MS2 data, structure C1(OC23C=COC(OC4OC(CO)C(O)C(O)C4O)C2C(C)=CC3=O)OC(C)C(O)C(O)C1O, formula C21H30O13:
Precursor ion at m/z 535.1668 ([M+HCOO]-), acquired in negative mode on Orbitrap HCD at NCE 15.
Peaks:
[163.040, 100] = C9H7O3-
[179.056, 89] = C6H11O6-
[89.024, 22] = C3H5O3-
[119.035, 14] = C4H7O4-
[161.045, 13] = C6H9O5-
[327.106, 8]
[143.035, 8] = C6H7O4-
[59.014, 8] = C2H3O2-
[71.014, 7] = C3H3O2-
[101.024, 6] = C4H5O3-
[187.040, 5] = C11H7O3-
[113.024, 5] = C5H5O3-
[205.049, 5]
[177.056, 5] = C10H9O3-
[325.091, 3] = C15H17O8-
